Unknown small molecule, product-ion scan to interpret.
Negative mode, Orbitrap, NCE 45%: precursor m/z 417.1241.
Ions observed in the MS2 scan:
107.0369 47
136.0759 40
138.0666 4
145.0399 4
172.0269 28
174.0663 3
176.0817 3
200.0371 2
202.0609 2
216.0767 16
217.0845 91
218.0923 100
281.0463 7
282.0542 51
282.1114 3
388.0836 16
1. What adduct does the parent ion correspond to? [M-H]-
2. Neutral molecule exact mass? 418.1311
3. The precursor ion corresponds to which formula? C19H21N4O5S-
4. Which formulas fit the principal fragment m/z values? 388.0836 C17H16N4O5S-, 282.0542 C11H12N3O4S-, 138.0666 C6H8N3O-
5. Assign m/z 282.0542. C11H12N3O4S-
6. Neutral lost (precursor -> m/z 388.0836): C2H5
7. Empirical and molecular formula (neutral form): C19H22N4O5S
8. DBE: 11
9. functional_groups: amide; aniline nitrogen; sulfonamide; benzene ring; furan; pyrazole
10. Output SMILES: o1c(-c2[nH]ncc2C(=O)N(C)C)cc(S(=O)(=O)Nc2ccc(OCC)cc2)c1C
11. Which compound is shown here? 5-{4-[(4-ETHOXYPHENYL)SULFAMOYL]-5-METHYLFURAN-2-YL}-N,N-DIMETHYL-1H-PYRAZOLE-4-CARBOXAMIDE
